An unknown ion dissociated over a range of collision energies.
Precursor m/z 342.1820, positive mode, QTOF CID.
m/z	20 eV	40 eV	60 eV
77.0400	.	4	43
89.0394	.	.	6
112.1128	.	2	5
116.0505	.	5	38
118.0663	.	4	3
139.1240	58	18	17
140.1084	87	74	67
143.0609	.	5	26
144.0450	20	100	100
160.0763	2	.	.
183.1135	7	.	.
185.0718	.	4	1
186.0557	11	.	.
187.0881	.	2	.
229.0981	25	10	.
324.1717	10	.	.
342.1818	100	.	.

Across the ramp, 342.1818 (C19H24N3O3+) is the base peak at the low end and 144.0450 (C9H6NO+) at the high end.
- What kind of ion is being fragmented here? [M+H]+
- What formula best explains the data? C19H23N3O3
- Best-matching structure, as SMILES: Cc1onc(-c2ccccc2)c1C(=O)NCCN1CCCCCC1=O
